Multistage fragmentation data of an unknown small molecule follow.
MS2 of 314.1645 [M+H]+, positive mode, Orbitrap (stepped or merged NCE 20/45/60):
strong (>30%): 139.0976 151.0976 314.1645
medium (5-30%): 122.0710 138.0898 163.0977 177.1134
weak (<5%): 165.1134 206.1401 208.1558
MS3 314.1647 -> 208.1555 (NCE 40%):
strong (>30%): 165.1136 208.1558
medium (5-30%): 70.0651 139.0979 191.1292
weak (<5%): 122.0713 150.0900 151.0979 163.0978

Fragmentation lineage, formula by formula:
C13H24N5O2S+ -(C3H6O2S)-> C10H18N5+
Give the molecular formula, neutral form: C13H23N5O2S
Structure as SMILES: C1CN(c2cc(N(C)C)cnn2)CCN1S(=O)(=O)CCC
